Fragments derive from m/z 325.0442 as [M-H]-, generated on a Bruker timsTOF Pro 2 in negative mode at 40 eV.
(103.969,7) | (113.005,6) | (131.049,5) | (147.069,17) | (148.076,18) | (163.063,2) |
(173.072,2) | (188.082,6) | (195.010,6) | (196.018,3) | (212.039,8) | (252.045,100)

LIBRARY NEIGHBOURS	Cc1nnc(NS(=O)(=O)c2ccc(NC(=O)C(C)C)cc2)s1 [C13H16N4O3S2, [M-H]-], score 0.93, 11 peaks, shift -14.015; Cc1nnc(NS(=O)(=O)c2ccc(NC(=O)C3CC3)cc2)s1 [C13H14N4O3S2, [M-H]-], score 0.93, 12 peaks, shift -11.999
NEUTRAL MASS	326.0507
FORMULA	C12H14N4O3S2
NAME	N-{4-[(5-methyl-1,3,4-thiadiazol-2-yl)sulfamoyl]phenyl}propanamide
SMILES	CCC(=O)Nc1ccc(S(=O)(=O)Nc2nnc(C)s2)cc1
